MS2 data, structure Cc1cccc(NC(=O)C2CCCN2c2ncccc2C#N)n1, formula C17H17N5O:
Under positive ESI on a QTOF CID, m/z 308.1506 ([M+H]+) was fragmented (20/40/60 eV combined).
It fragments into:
172.0876 1000 = C10H10N3+ | 200.0831 530 = C11H10N3O+ | 155.0610 122 = C10H7N2+ | 103.0295 116 = C6H3N2+ | 157.0641 48 | 145.0767 45 = C9H9N2+ | 130.0405 39 = C7H4N3+
